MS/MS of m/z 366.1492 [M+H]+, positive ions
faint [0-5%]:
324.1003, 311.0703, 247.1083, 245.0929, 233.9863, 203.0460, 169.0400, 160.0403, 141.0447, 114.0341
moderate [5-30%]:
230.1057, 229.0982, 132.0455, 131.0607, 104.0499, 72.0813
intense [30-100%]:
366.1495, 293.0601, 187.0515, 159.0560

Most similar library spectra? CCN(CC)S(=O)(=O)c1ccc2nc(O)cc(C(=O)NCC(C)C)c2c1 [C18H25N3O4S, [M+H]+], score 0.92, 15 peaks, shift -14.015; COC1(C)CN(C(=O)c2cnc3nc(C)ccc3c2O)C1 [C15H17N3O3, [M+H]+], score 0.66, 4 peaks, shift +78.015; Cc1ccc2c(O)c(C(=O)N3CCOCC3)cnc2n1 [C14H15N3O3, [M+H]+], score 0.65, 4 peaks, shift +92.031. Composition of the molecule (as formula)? C17H23N3O4S. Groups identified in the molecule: amide; sulfonamide; benzene ring; pyridine. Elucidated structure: CCN(CC)S(=O)(=O)c1ccc2nc(O)cc(C(=O)NC(C)C)c2c1. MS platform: Bruker timsTOF Pro 2. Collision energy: stepped 20/40/60 eV. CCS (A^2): 188.3.
